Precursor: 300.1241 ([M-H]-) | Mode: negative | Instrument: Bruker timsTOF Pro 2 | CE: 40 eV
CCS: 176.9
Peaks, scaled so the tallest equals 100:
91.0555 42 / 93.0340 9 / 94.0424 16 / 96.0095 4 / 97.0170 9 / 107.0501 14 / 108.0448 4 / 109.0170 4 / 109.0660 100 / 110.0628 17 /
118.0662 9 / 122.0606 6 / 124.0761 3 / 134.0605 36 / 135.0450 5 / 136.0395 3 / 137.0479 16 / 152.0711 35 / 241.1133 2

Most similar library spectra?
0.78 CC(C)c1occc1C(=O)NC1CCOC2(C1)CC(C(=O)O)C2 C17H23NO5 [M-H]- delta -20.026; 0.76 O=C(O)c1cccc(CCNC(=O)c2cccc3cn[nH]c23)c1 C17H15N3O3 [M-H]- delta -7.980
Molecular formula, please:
C17H19NO4
Give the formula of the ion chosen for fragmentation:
C17H18NO4-
Can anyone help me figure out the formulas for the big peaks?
152.0711 C8H10NO2-; 134.0605 C8H8NO-; 110.0628 C6H8NO-; 109.0660 C7H9O-; 91.0555 C7H7-
Deduced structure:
CC(C)c1occc1C(=O)NCCc1ccc(C(=O)O)cc1
